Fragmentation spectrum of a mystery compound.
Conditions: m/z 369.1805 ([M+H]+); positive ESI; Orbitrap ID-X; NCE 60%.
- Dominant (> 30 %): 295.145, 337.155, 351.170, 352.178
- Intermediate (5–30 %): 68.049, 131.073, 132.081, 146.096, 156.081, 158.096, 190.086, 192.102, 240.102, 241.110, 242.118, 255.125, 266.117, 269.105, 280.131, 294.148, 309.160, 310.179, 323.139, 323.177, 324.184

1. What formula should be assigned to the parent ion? C21H25N2O4+
2. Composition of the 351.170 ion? C21H23N2O3+
3. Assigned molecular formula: C21H24N2O4
4. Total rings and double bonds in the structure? 11
5. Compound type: Quinolines and derivatives / Hydroquinolines
6. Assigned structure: COc1cc2c(cc1OC)N1C(=O)CC34C=CC[N+]5([O-])CCC2C(CC3)C145
